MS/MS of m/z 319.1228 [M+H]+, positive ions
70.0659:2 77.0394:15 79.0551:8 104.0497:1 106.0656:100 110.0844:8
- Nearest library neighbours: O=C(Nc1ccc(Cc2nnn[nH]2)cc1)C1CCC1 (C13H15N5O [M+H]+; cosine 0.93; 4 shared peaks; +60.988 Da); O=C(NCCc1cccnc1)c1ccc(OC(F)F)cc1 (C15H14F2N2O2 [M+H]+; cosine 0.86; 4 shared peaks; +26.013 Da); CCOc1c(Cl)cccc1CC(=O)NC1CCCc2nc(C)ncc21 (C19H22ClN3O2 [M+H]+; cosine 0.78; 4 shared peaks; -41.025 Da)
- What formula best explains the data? C15H18N4O2S
- Product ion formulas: 110.0844 C6H10N2+, 106.0656 C7H8N+, 79.0551 C6H7+, 77.0394 C6H5+
- In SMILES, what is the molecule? CC(C)c1nc(S(=O)(=O)N(CCC#N)c2ccccc2)c[nH]1
- MS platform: Bruker timsTOF Pro 2
- Which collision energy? 60 eV
- CCS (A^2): 169.5
